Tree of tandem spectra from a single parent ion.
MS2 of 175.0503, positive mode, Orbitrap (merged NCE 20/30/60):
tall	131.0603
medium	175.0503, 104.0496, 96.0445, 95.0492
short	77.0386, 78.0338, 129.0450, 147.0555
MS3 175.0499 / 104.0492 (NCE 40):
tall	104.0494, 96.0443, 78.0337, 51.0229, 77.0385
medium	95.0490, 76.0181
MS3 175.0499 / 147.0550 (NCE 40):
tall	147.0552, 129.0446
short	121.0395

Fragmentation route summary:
C9H7N2O2+, minus CO gives C8H7N2O+
1. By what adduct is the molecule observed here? [M+H]+
2. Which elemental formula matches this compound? C9H6N2O2
3. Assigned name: 1,7-NAPHTHYRIDINE-2-CARBOXYLIC ACID
4. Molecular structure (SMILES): O=C(O)c1ccc2ccncc2n1
